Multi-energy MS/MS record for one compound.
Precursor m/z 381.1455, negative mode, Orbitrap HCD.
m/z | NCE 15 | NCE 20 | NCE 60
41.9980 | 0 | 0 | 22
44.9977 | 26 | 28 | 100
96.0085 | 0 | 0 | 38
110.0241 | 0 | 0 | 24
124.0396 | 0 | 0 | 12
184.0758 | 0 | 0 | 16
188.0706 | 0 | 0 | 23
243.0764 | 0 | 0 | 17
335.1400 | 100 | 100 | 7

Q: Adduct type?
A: [M+HCOO]-
Q: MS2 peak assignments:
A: 335.1400 C20H19N2O3-; 243.0764 C13H11N2O3-; 188.0706 C11H10NO2-; 184.0758 C12H10NO-; 110.0241 C5H4NO2-; 96.0085 C4H2NO2-; 41.9980 CNO-
Q: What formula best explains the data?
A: C20H20N2O3
Q: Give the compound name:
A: 2-(1,3-dioxooctahydro-4,6-ethenocyclopropa[f]isoindol-2(1H)-yl)-N-(3-methylphenyl)acetamide
Q: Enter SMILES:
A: Cc1cccc(NC(=O)CN2C(=O)C3C4C=CC(C5CC45)C3C2=O)c1
